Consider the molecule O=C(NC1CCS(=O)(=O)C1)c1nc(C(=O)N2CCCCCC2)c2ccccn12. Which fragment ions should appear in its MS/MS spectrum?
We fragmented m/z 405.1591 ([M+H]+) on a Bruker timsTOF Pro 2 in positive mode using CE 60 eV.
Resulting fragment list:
(90.0343,25) / (117.0450,76) [C7H5N2+] / (119.0166,3) [C4H7O2S+] / (145.0399,100) [C8H5N2O+] / (162.0218,3) [C5H8NO3S+] / (214.0614,5) [C11H8N3O2+] / (306.0546,11) [C13H12N3O4S+]
Collision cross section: 197.0
